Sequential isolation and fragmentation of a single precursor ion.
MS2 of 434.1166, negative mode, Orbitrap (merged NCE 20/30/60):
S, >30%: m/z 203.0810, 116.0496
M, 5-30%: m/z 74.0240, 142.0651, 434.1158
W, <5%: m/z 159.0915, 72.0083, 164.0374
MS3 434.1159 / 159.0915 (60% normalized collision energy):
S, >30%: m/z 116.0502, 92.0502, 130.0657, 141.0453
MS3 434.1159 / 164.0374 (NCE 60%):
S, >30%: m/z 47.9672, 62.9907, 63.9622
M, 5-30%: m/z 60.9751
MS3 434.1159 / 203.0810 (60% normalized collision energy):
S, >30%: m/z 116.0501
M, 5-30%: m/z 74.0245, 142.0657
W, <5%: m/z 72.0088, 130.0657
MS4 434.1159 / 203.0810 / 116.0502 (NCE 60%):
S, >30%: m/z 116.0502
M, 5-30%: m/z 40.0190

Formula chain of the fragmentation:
C23H20N3O4S-, minus C13H9NO4S gives C10H11N2-
C23H20N3O4S-, minus C12H9NO2S gives C11H11N2O2-, minus C3H5NO2 gives C8H6N-
- Ionization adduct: [M-H]-
- Neutral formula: C23H21N3O4S
- Structure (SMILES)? COc1cccc(-c2nc(CC(=O)NC(Cc3c[nH]c4ccccc34)C(=O)O)cs2)c1
